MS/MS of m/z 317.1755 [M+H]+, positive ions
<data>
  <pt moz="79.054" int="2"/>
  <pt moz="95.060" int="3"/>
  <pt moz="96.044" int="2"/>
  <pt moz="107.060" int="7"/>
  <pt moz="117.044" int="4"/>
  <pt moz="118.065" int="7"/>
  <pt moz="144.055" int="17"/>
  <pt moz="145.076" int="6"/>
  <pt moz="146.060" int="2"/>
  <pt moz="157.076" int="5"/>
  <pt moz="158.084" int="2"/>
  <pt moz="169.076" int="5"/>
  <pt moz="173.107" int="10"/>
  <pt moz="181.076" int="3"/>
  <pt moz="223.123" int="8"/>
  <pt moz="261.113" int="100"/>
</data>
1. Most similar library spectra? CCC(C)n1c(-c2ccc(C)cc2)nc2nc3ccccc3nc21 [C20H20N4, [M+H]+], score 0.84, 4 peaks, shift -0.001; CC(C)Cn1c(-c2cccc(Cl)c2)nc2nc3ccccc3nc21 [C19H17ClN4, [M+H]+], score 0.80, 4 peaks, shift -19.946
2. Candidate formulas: C12H21F5N4 (-1.3 ppm), C20H20N4 (-1.8 ppm), C9H25FN6O3S (-3.4 ppm), C9H22F2N6O4 (+3.7 ppm); 14 CHNOPSFCl formulas within 5 ppm
3. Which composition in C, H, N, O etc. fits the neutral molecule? C20H20N4
4. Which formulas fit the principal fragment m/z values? 261.113 C16H13N4+
5. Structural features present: benzene ring, imidazole
6. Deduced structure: CCCCn1c(-c2cccc(C)c2)nc2nc3ccccc3nc21
7. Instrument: Orbitrap ID-X
8. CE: NCE 60%
